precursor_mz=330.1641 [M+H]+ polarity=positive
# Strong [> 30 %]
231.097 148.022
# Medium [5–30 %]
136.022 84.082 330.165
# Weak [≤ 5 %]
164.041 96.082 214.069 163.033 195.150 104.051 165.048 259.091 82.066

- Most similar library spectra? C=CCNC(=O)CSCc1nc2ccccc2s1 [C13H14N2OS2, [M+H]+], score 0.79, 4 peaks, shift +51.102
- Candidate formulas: C15H24FN3O2S (-1.5 ppm), C18H23N3OS (+1.9 ppm), C20H24ClNO (+6.6 ppm), C14H29ClFNO2S (-7.1 ppm), C19H24NO2P (+7.2 ppm); 40 CHNOPSFCl formulas within 10 ppm
- Composition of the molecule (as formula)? C18H23N3OS
- Molecular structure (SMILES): O=C(NCC1CC1)C1(NCc2nc3ccccc3s2)CCCC1
- Instrument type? Bruker timsTOF Pro 2
- Energy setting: stepped 20/40/60 eV
- Collision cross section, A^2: 181.8
